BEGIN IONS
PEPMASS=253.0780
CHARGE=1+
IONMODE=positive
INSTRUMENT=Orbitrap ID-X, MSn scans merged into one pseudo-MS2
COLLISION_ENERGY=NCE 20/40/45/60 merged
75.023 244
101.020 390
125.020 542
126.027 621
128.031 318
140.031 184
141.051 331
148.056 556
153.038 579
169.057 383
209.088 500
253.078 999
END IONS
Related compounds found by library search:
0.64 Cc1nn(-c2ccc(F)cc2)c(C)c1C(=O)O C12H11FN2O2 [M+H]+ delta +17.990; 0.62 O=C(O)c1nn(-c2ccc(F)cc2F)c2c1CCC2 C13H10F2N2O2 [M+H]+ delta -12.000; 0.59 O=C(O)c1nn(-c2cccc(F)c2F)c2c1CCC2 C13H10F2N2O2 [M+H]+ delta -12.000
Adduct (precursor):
[M+H]+
Candidate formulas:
C9H14ClF5 (+1.2 ppm), C12H10F2N2O2 (-1.2 ppm), C9H17ClN2O2S (+3.2 ppm); 11 CHNOPSFCl formulas within 5 ppm
Molecular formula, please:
C12H10F2N2O2
Can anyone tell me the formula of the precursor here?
C12H11F2N2O2+
Annotated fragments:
209.088 C11H11F2N2+; 75.023 C6H3+
Structural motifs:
carboxylic acid; benzene ring; pyrazole; aryl fluoride
Which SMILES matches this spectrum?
Cc1nn(-c2ccc(F)cc2F)c(C)c1C(=O)O
